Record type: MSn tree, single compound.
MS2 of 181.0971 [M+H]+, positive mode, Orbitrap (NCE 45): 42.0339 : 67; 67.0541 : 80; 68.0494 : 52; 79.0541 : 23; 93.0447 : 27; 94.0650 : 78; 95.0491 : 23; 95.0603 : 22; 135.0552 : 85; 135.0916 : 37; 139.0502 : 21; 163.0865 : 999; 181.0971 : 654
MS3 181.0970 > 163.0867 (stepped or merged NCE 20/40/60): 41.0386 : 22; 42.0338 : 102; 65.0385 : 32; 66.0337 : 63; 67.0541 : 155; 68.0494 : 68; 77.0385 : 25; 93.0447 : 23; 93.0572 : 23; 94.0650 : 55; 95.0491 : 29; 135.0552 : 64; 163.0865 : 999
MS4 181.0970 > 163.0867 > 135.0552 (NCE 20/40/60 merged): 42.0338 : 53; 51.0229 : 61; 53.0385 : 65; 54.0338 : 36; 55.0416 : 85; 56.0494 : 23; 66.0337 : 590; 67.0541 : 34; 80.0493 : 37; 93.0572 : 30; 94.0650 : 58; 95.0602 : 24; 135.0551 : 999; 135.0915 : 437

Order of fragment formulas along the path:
C9H13N2O2+ -(H2O)-> C9H11N2O+ -(C2H4)-> C7H7N2O+
What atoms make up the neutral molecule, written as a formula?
C9H12N2O2
Report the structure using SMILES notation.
Cn1nc(C(=O)O)c2c1CCCC2
Any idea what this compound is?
1-METHYL-4,5,6,7-TETRAHYDRO-1H-INDAZOLE-3-CARBOXYLIC ACID
